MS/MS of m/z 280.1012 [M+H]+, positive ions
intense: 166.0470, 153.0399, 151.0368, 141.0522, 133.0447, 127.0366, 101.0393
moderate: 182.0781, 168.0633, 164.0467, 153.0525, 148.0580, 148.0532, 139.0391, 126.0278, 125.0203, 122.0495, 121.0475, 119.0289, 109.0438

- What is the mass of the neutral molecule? 279.0932
- Molecular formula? C12H11F2N5O
- MS2 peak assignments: 166.0470 C9H6F2N+; 153.0399 C8H5F2N+; 151.0368 C9H5F2+; 141.0522 C8H7F2+; 127.0366 C7H5F2+
- Which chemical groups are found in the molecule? amide, benzene ring, aryl fluoride
- SMILES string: O=C(Cn1cnnn1)N1CCc2c(F)ccc(F)c2C1
- Instrument: Bruker timsTOF Pro 2
- Which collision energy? 60 eV
- CCS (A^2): 252.6
